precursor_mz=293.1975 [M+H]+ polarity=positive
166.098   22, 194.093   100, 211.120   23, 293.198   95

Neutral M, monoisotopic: 292.1899. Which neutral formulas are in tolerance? C15H24N4O2 (+1.0 ppm), C8H24N10S (-1.3 ppm), C10H25ClN8 (+3.9 ppm), C14H28O6 (+5.6 ppm), C8H21FN10O (+6.3 ppm); 10 CHNOPSFCl formulas within 10 ppm. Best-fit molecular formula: C15H24N4O2. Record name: 2-{[6-(cyclopentylmethoxy)pyrazin-2-yl](propyl)amino}acetamide. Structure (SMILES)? CCCN(CC(N)=O)c1cncc(OCC2CCCC2)n1. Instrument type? Bruker timsTOF Pro 2. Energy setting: 20 eV. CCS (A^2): 176.2.
